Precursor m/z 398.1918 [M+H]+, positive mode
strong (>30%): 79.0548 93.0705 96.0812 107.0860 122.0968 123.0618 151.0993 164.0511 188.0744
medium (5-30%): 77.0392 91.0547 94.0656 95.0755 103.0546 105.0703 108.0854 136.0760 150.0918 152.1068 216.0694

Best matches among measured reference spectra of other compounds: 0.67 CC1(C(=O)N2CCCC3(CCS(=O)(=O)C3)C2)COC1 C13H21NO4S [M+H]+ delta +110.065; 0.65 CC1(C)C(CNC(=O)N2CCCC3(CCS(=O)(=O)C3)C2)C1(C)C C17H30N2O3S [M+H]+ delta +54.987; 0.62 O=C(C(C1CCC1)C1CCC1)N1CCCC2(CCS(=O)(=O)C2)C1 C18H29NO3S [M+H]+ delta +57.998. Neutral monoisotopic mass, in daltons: 397.1835. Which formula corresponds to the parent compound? C19H28FN3O3S. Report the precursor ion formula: C19H29FN3O3S+. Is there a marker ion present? 91.0547 = benzyl/tropylium. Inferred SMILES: CN(C)Cc1cc(CNC(=O)N2CCCC3(CCS(=O)(=O)C3)C2)ccc1F. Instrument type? Bruker timsTOF Pro 2. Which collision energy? 60 eV. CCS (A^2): 184.0.
